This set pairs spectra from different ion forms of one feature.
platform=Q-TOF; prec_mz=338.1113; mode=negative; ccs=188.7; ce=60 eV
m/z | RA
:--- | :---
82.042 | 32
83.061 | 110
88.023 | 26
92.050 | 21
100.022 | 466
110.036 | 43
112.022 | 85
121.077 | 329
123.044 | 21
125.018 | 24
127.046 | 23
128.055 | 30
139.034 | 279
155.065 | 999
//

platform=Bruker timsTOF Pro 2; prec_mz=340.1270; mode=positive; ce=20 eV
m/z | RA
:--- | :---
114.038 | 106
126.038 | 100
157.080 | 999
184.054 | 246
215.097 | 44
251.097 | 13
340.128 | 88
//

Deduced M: 339.1186 from 338.1113 as [M-H]-; 339.1197 from 340.1270 as [M+H]+.
Question: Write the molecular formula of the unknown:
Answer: C14H21N5OS2
Question: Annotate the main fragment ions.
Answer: from the [M+H]+ precursor, 215.097 C8H15N4OS+, 184.054 C7H10N3OS+, 157.080 C7H13N2S+, 126.038 C6H8NS+, 114.038 C5H8NS+
Question: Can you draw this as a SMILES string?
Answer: n1nc(NC(=O)N(C)Cc2cnc(CC)s2)sc1CCCC
